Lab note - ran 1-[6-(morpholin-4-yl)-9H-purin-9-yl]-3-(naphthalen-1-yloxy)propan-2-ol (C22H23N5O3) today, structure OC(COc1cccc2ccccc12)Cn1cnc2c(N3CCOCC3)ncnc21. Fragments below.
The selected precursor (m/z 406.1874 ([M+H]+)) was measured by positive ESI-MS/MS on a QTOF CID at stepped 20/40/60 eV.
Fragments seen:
TALL: 406.189,219.112
MEDIUM: 246.135,218.104,174.078,262.130,206.104,162.079,202.109,161.078
SHORT: 160.064,134.060,147.067,188.094,135.066,155.086
CCS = 184.4
